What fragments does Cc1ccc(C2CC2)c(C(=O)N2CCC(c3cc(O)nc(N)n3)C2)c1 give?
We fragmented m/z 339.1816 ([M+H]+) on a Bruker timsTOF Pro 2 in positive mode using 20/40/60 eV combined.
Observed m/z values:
91.0549 32 = C7H7+; 115.0548 13 = C9H7+; 116.0625 23 = C9H8+; 128.0624 3 = C10H8+; 129.0704 11 = C10H9+; 131.0863 68 = C10H11+; 159.0811 54 = C11H11O+; 188.1081 2 = C12H14NO+;
339.1823 100 = C19H23N4O2+
CCS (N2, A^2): 178.4
